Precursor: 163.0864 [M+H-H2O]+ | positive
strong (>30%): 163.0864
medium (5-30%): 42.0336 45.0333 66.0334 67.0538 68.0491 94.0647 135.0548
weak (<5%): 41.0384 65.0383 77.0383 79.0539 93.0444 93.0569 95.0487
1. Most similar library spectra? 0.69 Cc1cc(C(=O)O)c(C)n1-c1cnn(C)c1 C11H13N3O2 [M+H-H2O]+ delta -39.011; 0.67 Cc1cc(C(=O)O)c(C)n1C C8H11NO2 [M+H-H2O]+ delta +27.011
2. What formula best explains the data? C9H12N2O2
3. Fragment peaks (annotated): 135.0548 C7H7N2O+; 41.0384 C3H5+
4. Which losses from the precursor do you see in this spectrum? C2H4 (ethylene) to 135.0548
5. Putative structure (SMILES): c12c(C(=O)O)nn(C)c1CCCC2
6. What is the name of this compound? 1-METHYL-4,5,6,7-TETRAHYDRO-1H-INDAZOLE-3-CARBOXYLIC ACID
7. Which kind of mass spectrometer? Orbitrap ID-X
8. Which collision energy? merged NCE 20/45/60
